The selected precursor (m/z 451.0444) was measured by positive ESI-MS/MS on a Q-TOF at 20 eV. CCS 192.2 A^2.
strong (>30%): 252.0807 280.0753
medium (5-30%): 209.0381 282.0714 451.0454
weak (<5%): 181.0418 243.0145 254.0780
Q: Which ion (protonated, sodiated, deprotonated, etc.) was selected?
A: [M+H]+
Q: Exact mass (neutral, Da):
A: 450.0361
Q: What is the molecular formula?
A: C18H19BrN4O3S
Q: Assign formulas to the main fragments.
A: 280.0753 C12H14N3O3S+, 252.0807 C11H14N3O2S+, 209.0381 C9H9N2O2S+
Q: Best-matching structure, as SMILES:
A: CN(CC(=O)Nc1ccccc1Br)C(=O)Cc1csc(N2CCCC2=O)n1
